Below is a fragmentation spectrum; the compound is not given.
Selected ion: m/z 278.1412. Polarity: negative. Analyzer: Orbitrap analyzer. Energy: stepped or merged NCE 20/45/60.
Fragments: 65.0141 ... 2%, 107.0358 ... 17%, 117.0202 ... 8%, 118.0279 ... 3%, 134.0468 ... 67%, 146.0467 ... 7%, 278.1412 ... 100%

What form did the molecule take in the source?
[M-H]-
Top-ranked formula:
C16H17N5
2D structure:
c1ccc2c(c1)CCCC2CNc1ncnc2[nH]ncc12
